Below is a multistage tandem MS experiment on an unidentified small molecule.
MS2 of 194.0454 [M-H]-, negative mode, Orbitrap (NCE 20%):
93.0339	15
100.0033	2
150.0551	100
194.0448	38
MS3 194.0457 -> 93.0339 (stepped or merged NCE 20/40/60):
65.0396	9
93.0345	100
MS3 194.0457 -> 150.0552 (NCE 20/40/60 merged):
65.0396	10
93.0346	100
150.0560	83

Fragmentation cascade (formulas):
C9H8NO4- -(C3H3NO3)-> C6H5O-
C9H8NO4- -(CO2)-> C8H8NO2-
formula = C9H9NO4
class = Organic acids and derivatives / Carboxylic acids and derivatives
smiles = N(CC(=O)O)C(=O)c1ccccc1O
name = Salicyluric acid
